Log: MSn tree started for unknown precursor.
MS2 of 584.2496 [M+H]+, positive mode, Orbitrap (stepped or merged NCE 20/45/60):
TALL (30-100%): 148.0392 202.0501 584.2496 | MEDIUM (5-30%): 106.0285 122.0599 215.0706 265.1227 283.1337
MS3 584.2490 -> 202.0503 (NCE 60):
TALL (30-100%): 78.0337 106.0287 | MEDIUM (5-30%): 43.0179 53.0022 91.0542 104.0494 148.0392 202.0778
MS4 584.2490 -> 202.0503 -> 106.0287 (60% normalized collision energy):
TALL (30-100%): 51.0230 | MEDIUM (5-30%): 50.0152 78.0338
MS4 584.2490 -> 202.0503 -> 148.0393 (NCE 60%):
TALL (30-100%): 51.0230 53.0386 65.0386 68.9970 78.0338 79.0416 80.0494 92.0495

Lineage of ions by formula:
C31H38NO10+ -(C20H30O7)-> C11H8NO3+ -(C3H2O)-> C8H6NO2+
{"formula": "C31H37NO10", "name": "Pyripyropene A", "smiles": "CC(=O)OCC1(C)C(OC(C)=O)CCC2(C)C1CC(OC(C)=O)C1(C)Oc3cc(-c4cccnc4)oc(=O)c3C(O)C21", "reported_from": "Aspergillus fumigatus, Neosartorya pseudofischeri and 2 more"}
